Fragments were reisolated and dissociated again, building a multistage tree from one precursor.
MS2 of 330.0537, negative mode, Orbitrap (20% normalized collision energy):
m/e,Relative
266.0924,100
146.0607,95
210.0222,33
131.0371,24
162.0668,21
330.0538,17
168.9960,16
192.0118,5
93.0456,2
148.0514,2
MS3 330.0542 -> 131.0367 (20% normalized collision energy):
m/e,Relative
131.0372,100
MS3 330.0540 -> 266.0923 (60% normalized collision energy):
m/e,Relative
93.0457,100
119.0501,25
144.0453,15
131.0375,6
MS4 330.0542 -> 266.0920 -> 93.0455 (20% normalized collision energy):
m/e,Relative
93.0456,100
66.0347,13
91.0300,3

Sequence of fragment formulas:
C15H12N3O4S- -(C7H7N2O3S)-> C8H5NO-
C15H12N3O4S- -(O2S)-> C15H12N3O2- -(C10H7NO2)-> C5H5N2-
{"adduct": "[M-H]-", "formula": "C15H13N3O4S", "class": "Organoheterocyclic compounds > Benzothiazines", "name": "piroxicam", "smiles": "CN1C(C(=O)Nc2ccccn2)=C(O)c2ccccc2S1(=O)=O"}
